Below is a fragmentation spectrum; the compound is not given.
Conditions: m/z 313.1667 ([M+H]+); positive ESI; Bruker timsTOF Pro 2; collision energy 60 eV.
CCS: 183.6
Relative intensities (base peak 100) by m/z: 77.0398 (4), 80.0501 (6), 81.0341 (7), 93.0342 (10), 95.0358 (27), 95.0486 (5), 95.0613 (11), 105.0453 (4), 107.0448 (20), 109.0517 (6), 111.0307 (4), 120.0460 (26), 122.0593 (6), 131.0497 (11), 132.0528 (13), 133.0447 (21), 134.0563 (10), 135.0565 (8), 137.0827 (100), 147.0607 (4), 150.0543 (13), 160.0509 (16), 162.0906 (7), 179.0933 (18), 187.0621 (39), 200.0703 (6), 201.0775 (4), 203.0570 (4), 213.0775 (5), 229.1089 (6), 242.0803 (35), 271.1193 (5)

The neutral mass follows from [M+H]+ as 313.1667 - 1.0073 = 312.1594 Da.
Mass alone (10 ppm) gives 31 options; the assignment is C17H20N4O2, error +2.6 ppm, RDBE 10.
My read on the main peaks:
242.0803 C12H10N4O2+, loss of C5H11
179.0933 C8H11N4O+, loss of C9H10O
160.0509 C8H6N3O+, loss of C9H15NO
137.0827 C6H9N4+, loss of C11H12O2
131.0497 C9H7O+, loss of C8H14N4O
The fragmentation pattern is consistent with CCCc1cc(Oc2ccc(OC(C)C)cc2)n2ncnc2n1, formula C17H20N4O2.
